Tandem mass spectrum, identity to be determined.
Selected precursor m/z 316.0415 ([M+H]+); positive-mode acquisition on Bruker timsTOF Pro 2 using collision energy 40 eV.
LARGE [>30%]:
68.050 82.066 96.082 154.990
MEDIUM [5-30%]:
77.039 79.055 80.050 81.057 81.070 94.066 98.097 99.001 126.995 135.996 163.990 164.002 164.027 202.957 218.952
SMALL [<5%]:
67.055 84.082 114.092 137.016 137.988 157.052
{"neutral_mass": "315.0332", "diagnostic_ions": "77.039 = phenyl", "formula": "C13H14ClNO4S", "groups": "carboxylic acid, sulfonamide, benzene ring, aryl chloride", "smiles": "C=CCN(C1CC1)S(=O)(=O)c1cc(Cl)ccc1C(=O)O"}
